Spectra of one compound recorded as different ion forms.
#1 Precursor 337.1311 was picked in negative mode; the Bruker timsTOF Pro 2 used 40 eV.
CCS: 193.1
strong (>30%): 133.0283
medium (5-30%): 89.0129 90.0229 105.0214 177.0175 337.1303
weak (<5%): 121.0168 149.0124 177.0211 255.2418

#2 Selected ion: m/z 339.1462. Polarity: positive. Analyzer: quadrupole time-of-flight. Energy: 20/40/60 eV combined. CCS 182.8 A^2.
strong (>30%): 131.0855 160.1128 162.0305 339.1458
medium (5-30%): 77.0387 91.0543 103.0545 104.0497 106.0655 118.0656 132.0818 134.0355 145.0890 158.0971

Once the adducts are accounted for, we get 338.1384 from 337.1311 as [M-H]-, 338.1389 from 339.1462 as [M+H]+.
1. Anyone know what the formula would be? C18H18N4O3
2. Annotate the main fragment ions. from the [M-H]- precursor, 177.0175 C7H3N3O3-
3. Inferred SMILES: O=C(OCC1CCN(c2ccccc2)C1)c1ccc2n[nH]c(=O)n2c1
